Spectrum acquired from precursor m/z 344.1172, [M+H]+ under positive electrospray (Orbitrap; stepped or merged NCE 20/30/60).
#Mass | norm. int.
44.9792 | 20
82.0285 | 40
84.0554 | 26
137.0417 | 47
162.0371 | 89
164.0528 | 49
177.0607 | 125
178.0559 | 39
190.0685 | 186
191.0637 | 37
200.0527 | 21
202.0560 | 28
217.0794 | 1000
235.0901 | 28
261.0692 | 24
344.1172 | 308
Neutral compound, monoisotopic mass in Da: 343.1103. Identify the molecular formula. C16H17N5O2S. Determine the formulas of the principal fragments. 217.0794 C12H13N2S+; 191.0637 C10H11N2S+; 190.0685 C11H12NS+; 178.0559 C9H10N2S+; 164.0528 C9H10NS+; 162.0371 C9H8NS+; 82.0285 C4H4NO+. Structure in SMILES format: Cc1ccc(C)c2sc(N3CC(OC(=O)c4cn(C)nn4)C3)nc12.
